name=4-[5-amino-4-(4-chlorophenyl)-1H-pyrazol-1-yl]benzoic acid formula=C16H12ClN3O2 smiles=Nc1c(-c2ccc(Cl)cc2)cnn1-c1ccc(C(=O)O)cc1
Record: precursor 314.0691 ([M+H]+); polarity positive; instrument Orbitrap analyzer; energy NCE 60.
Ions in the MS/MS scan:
mass_to_charge = { 278.0927, 252.0894, 251.0817, 242.0608, 218.0842, 208.0996, 207.0919, 206.0839, 177.0215, 163.0503, 150.0106, 149.0346, 142.0526, 140.0262, 132.0682, 65.0385 };
I = { 37, 100, 12, 13, 15, 26, 13, 12, 15, 32, 9, 8, 9, 8, 31, 24 };
